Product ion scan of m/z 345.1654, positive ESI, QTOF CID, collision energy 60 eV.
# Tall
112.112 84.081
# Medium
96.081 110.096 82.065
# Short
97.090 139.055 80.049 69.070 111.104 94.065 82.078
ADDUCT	[M+H]+
NEUTRAL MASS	344.1570
CANDIDATE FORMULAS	C11H20F4N6O2 (-0.8 ppm), C10H21N10O2P (-1.5 ppm), C16H25FN2O3S (+3.3 ppm); 60 CHNOPSFCl formulas within 10 ppm
FORMULA	C16H25FN2O3S
RDBE	5
GROUPS	methoxy; tertiary amine; sulfonamide; benzene ring; piperidine; aryl fluoride
SMILES	CCN1CCC(N(C)S(=O)(=O)c2ccc(OC)c(F)c2C)CC1
